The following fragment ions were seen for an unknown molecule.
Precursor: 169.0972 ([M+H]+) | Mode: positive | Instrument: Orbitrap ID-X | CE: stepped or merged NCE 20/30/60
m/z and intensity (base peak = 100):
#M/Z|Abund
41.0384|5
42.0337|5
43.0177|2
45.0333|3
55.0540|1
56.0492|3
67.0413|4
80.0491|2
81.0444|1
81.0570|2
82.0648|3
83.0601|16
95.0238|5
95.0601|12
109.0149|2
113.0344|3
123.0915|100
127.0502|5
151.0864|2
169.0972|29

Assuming [M+H]+, what neutral mass results? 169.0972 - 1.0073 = 168.0899 Da.
The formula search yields C8H12N2O2 as the only fit within 5 ppm (error +0.3 ppm; RDBE 4).
Explained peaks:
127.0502 C5H7N2O2+, loss of C3H6
123.0915 C7H11N2+, loss of formic acid (or H2O + CO) (CH2O2)
95.0601 C5H7N2+, loss of C3H6O2 (methyl acetate or propionic acid)
95.0238 C4H3N2O+, loss of C4H10O
83.0601 C4H7N2+, loss of C4H6O2
Note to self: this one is CCC(C(=O)O)n1nccc1C, C8H12N2O2.
